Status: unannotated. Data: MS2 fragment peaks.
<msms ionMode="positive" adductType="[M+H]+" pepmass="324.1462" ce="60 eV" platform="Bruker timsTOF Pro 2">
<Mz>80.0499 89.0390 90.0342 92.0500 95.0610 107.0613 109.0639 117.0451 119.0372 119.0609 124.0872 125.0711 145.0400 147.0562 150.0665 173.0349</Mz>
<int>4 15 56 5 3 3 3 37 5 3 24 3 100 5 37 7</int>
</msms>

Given [M+H]+, one obtains M = 324.1462 - 1.0073 = 323.1389 Da.
Mass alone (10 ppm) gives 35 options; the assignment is C17H17N5O2, error +2.2 ppm, RDBE 12.
Proposed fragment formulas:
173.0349 C9H5N2O2+, loss of C8H13N3
150.0665 C7H8N3O+, loss of C10H10N2O
147.0562 C8H7N2O+, loss of C9H11N3O
145.0400 C8H5N2O+, loss of C9H13N3O
124.0872 C6H10N3+, loss of C11H8N2O2
117.0451 C7H5N2+, loss of C10H13N3O2
95.0610 C5H7N2+, loss of C12H11N3O2
92.0500 C6H6N+, loss of C11H12N4O2
90.0342 C6H4N+, loss of C11H14N4O2
Putative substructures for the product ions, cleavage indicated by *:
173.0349 *C(=O)c1n[nH]c2ccccc2c1=O
147.0562 *c1n[nH]c2ccccc2c1=O
145.0400 *c1n[nH]c2ccccc2c1=O
117.0451 *c1cc(C2CCC2)nn1*
Assigned: N-(3-cyclobutyl-1-methyl-1H-pyrazol-5-yl)-4-oxo-1,4-dihydrocinnoline-3-carboxamide / C17H17N5O2 / n1c(C2CCC2)cc(NC(=O)c2n[nH]c3ccccc3c2=O)n1C
